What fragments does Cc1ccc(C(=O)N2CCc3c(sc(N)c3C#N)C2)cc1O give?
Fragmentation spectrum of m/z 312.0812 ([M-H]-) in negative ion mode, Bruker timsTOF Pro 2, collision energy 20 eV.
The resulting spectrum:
312.0796, 5 C16H14N3O2S-
285.0692, 81 C15H13N2O2S-
278.0955, 3
258.0584, 55 C14H12NO2S-
251.0833, 3
224.0711, 2
161.0174, 18 C8H5N2S-
150.0551, 4 C8H8NO2-
149.0180, 100 C7H5N2S-
CCS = 190.4
